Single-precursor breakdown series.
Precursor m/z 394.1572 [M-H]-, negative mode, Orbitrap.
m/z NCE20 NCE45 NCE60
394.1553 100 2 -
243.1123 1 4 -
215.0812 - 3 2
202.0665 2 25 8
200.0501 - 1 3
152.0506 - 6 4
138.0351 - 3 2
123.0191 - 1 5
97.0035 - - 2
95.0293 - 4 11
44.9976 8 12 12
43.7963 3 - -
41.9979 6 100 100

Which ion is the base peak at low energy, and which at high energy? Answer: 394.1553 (C22H21FN3O3-) and 41.9979 (CNO-), respectively.
Question: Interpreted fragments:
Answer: 41.9979 CNO-
Question: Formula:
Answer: C22H22FN3O3
Question: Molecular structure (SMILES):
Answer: C1(=O)NC2(CCCN(C(=O)c3cccc(F)c3)C2)C(=O)N1Cc1ccc(C)cc1
